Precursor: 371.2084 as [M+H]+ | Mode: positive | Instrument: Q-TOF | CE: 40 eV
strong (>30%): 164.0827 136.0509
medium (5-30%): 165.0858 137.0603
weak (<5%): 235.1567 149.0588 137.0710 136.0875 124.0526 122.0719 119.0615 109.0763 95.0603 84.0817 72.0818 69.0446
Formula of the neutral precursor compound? C20H26N4O3. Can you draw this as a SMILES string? COc1ccc2c(c1)OC(C)(C)CN(C(=O)Nc1cn(C)nc1C1CC1)C2.
